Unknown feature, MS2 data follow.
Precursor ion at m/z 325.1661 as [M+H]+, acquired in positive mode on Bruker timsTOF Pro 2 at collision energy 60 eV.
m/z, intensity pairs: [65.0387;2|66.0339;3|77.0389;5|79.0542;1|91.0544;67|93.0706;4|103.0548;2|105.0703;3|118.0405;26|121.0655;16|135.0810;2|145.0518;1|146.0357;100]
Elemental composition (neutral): C18H20N4O2
Substructures: amide; methoxy; benzene ring; imidazole; pyrimidine
Connectivity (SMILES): COc1ccccc1CC(C)(C)NC(=O)c1cn2cccnc2n1
